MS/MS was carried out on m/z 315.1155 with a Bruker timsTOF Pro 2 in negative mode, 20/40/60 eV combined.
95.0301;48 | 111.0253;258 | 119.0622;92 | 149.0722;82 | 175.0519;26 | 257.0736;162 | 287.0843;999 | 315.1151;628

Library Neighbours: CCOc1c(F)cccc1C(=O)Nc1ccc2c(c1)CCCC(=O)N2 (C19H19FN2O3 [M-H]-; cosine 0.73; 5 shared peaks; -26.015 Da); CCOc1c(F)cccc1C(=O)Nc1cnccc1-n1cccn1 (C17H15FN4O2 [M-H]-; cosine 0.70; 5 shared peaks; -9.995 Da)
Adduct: [M-H]-
Formula: C17H17FN2O3
Fragments: 287.0843 C15H12FN2O3-, 257.0736 C14H10FN2O2-, 149.0722 C8H9N2O-, 111.0253 C6H4FO-, 95.0301 C6H4F-
Name: 2-ethoxy-3-fluoro-N-{5H,7H,8H-pyrano[4,3-b]pyridin-3-yl}benzamide
Smiles: CCOc1c(F)cccc1C(=O)Nc1cnc2c(c1)COCC2
